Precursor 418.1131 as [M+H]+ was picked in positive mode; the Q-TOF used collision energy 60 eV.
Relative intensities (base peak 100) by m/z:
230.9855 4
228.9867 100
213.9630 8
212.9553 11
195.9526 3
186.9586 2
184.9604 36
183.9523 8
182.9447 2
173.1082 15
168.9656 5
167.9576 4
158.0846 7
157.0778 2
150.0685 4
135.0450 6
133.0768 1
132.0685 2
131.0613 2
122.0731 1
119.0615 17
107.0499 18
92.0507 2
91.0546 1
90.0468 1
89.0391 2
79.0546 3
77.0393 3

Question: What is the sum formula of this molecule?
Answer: C20H24BrN3O2
Question: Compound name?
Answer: [1-(1H-1,3-benzodiazol-2-yl)-2-methylpropyl][(2-bromo-4,5-dimethoxyphenyl)methyl]amine
Question: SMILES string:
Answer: COc1cc(Br)c(CNC(c2nc3ccccc3[nH]2)C(C)C)cc1OC
